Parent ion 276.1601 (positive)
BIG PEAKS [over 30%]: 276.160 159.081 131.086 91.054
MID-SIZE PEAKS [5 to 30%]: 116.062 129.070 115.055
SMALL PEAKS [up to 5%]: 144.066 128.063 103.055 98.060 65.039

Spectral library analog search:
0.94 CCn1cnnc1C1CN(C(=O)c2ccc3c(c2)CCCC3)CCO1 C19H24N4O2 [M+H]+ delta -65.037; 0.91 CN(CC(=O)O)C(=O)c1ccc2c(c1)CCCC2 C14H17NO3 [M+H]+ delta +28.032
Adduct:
[M+H]+
MolecularFormula:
C16H21NO3
Molecular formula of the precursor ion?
C16H22NO3+
Enter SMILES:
O=C(c1cccc2c1CCCC2)N1CC(O)C(CO)C1
MS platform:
Bruker timsTOF Pro 2
CE:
20/40/60 eV combined
CCS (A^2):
163.9
